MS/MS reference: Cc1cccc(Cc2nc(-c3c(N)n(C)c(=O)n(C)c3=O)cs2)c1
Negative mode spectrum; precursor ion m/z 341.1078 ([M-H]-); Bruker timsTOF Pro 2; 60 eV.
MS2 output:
STRONG [30-100%]: 95.992 195.011
MEDIUM [5-30%]: 94.984 98.007 125.018 135.997 136.981 137.990 152.004 194.003
WEAK [0-5%]: 68.980 81.976 136.052 153.013
